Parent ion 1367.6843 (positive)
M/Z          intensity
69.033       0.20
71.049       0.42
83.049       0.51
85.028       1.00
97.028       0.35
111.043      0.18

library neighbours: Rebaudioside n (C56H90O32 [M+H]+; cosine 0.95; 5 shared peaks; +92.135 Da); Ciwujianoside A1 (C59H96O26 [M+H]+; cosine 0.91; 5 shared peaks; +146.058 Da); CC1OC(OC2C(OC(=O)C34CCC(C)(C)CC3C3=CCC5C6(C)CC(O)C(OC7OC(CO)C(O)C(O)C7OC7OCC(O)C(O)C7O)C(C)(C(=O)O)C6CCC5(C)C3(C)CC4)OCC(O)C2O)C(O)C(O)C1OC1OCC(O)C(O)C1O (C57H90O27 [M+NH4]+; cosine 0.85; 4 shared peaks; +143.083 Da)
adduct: [M+H]+
neutral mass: 1366.6769
formula: C65H106O30
rdbe: 13
class: Lipids and lipid-like molecules / Prenol lipids
np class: Terpenoids / Triterpenoids
name: Hederacolchiside E
smiles: CC1OC(OC2C(CO)OC(OCC3OC(OC(=O)C45CCC(C)(C)CC4C4=CCC6C7(C)CCC(OC8OCC(OC9OC(CO)C(O)C(O)C9O)C(O)C8OC8OC(C)C(O)C(O)C8O)C(C)(C)C7CCC6(C)C4(C)CC5)C(O)C(O)C3O)C(O)C2O)C(O)C(O)C1O
reported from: Hedera colchica
instrument: Orbitrap ID-X
collision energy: NCE 60%
